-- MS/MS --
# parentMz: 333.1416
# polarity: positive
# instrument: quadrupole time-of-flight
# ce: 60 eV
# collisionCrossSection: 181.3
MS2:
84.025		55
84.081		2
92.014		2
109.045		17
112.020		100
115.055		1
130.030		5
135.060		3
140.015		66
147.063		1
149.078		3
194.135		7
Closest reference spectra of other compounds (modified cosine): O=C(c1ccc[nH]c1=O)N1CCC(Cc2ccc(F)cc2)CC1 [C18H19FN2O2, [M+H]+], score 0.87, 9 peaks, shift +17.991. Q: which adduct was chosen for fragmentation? [M+H]+. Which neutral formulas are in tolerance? C13H21F5N2S (-0.7 ppm), C18H18F2N2O2 (+2.1 ppm), C11H15F3N8O (+6.7 ppm); 59 CHNOPSFCl formulas within 10 ppm. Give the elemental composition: C18H18F2N2O2. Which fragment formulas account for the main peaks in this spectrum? 140.015 C6H3FNO2+; 135.060 C9H8F+; 112.020 C5H3FNO+. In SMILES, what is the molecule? c1(O)ncc(F)cc1C(=O)N1CCC(Cc2cccc(F)c2)CC1. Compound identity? 5-fluoro-3-{4-[(3-fluorophenyl)methyl]piperidine-1-carbonyl}pyridin-2-ol.
